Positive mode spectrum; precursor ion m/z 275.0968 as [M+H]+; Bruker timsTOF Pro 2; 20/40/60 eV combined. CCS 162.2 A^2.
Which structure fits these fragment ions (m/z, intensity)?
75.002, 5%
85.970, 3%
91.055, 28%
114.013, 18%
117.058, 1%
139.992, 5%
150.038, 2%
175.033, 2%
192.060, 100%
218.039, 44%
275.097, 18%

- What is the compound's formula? C13H14N4OS
- SMILES: O=C(Nc1nnc(Cc2ccccc2)s1)NC1CC1
